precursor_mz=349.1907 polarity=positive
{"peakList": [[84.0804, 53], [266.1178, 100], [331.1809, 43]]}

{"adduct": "[M+H]+", "formula": "C22H24N2O2", "fragments": "331.1809 C22H23N2O+; 266.1178 C17H16NO2+; 84.0804 C5H10N+", "neutral_losses": "H2O (water) to 331.1809", "diagnostic_ions": "84.0804 = tetrahydropyridinium (piperidine type)", "smiles": "COc1ccc(-c2cc(C(O)C3CCCCN3)c3ccccc3n2)cc1", "instrument": "Orbitrap ID-X", "collision_energy": "NCE 30"}
